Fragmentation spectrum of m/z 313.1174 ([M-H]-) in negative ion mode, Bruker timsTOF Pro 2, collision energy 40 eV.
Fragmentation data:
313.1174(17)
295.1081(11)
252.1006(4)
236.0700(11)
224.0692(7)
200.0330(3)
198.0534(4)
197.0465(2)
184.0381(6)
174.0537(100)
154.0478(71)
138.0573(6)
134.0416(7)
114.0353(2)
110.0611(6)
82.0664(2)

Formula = C15H17F3N2O2
Smiles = Cc1c(NC(=O)C2CCCCC(=O)N2)cccc1C(F)(F)F
Name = N-[2-methyl-3-(trifluoromethyl)phenyl]-7-oxoazepane-2-carboxamide
